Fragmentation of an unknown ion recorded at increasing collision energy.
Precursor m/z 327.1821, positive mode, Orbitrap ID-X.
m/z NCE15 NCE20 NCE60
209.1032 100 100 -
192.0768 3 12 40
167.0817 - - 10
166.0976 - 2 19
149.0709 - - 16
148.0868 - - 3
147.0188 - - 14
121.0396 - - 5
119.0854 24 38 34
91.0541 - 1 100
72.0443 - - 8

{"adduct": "[M+H]+", "formula": "C18H22N4O2", "smiles": "CN(C)C(=O)c1ccnc(NC(=O)NC(C)(C)c2ccccc2)c1"}
